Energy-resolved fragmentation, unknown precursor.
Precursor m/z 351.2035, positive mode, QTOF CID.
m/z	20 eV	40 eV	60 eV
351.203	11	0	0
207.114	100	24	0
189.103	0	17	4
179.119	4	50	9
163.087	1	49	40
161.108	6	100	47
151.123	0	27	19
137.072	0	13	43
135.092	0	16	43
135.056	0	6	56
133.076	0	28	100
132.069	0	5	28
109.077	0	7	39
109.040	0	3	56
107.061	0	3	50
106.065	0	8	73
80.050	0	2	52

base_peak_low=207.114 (C11H15N2O2+); base_peak_high=133.076 (C8H9N2+)
Which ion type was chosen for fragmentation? [M+H]+. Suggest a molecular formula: C17H26N4O4. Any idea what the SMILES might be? CCn1cc(C(=O)N2CCOC(C(=O)NC)C2)c(C2CCOCC2)n1.
